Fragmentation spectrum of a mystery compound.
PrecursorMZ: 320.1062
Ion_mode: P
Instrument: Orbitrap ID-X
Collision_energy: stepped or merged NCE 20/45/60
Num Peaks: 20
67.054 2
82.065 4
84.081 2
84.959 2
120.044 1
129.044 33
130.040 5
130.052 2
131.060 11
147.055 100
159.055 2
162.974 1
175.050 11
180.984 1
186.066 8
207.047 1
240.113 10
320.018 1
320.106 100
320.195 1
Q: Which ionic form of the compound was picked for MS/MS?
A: [M+H]+
Q: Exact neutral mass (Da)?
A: 319.0991
Q: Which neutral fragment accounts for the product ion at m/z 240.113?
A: CH4O2S
Q: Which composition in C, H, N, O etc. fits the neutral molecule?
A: C15H17N3O3S
Q: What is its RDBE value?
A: 9
Q: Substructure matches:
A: amide, benzene ring, piperidine
Q: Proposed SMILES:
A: c1cccc2nc(C(=O)N3CCC(S(C)(=O)=O)CC3)cnc12
Q: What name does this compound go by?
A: 2-(4-methanesulfonylpiperidine-1-carbonyl)quinoxaline
